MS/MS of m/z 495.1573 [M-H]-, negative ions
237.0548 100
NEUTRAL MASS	496.1634
FORMULA	C29H24N2O6
FRAGMENTS	237.0548 C15H9O3-
RDBE	19
CLASS	Neoflavonoids
SMILES	CC(Oc1ccc2c(-c3ccccc3)cc(=O)oc2c1)C(=O)NC(Cc1c[nH]c2ccccc12)C(=O)O
NAME	EiM07-19711
INSTRUMENT	Orbitrap ID-X
COLLISION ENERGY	20% (normalized)
